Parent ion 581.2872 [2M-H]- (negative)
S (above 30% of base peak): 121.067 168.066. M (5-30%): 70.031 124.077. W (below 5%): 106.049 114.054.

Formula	C16H21NO4
Smiles	Cc1cccc(OCCC(=O)N2CCC(C(=O)O)C2)c1C
Name	1-[3-(2,3-dimethylphenoxy)propanoyl]pyrrolidine-3-carboxylic acid
Instrument	Bruker timsTOF Pro 2
Collision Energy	60 eV
Ccs	241.3
